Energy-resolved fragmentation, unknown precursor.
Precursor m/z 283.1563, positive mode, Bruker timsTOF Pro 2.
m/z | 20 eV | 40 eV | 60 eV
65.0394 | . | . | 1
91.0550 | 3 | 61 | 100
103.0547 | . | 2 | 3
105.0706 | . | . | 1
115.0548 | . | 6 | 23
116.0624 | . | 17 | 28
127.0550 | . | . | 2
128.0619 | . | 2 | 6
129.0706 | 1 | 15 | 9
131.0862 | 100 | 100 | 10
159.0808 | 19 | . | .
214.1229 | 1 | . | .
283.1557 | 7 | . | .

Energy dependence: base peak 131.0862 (C10H11+) at low CE -> 91.0550 (C7H7+) at high CE.
1. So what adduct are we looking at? [M+H]+
2. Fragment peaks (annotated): 159.0808 C11H11O+, 131.0862 C10H11+, 129.0706 C10H9+, 116.0624 C9H8+, 115.0548 C9H7+, 91.0550 C7H7+
3. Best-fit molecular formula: C16H18N4O
4. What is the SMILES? c1(C)ccccc1C1(C(=O)N2CC(n3cncn3)C2)CC1
5. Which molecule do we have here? 1-{1-[1-(2-methylphenyl)cyclopropanecarbonyl]azetidin-3-yl}-1H-1,2,4-triazole
